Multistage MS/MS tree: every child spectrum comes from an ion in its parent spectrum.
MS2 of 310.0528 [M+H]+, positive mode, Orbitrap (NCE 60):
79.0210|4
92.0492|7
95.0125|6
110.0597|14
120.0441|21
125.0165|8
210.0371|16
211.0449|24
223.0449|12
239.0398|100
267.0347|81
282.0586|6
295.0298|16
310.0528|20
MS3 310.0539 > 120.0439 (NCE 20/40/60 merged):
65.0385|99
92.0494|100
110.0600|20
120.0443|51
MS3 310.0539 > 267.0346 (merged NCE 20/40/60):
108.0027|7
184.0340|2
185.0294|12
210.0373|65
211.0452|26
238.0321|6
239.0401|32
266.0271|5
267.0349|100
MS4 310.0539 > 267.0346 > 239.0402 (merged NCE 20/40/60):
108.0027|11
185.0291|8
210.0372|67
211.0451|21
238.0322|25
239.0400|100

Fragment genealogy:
C17H12NO3S+ -(C2H3O)-> C15H9NO2S+ -(CO)-> C14H9NOS+
formula	C17H11NO3S
name	3-(2-Benzothiazolyl)-6-methoxycoumarin
smiles	COc1ccc2oc(=O)c(-c3nc4ccccc4s3)cc2c1
